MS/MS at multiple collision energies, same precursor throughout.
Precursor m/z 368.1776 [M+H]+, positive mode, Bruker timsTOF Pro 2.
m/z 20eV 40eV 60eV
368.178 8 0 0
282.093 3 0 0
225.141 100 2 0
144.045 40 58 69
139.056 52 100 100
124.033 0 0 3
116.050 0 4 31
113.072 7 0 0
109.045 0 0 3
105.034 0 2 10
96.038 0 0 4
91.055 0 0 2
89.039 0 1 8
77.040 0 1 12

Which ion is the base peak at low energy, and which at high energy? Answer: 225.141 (C12H18FN2O+) and 139.056 (C8H8FO+), respectively.
FRAGMENTS: 225.141 C12H18FN2O+, 139.056 C8H8FO+
FORMULA: C21H22FN3O2
SMILES: COc1ccc(CN2CCN(C(=O)c3c[nH]c4ccccc34)CC2)cc1F
NAME: 3-{4-[(3-fluoro-4-methoxyphenyl)methyl]piperazine-1-carbonyl}-1H-indole
